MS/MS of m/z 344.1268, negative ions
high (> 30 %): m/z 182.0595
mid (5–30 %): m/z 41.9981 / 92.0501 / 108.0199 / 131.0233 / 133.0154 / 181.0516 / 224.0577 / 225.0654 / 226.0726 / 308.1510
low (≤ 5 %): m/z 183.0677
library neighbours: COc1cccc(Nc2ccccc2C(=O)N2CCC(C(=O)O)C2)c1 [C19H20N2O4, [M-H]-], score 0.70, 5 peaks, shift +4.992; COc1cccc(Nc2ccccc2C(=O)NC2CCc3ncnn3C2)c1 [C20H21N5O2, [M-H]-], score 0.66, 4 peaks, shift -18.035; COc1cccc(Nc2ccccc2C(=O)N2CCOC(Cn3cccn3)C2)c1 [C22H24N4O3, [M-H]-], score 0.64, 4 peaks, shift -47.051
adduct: [M+Cl]-
neutral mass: 309.1590
formula: C17H19N5O
precursor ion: C17H19ClN5O-
fragments: 308.1510 C17H18N5O-, 226.0726 C11H8N5O-, 225.0654 C11H7N5O-, 224.0577 C11H6N5O-, 182.0595 C10H6N4-, 181.0516 C10H5N4-, 133.0154 C5HN4O-, 131.0233 C5HN5-
rdbe: 11
smiles: c1ccc(Oc2nc(NC3CCCCC3)c3[nH]cnc3n2)cc1
instrument: Orbitrap ID-X
collision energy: NCE 60
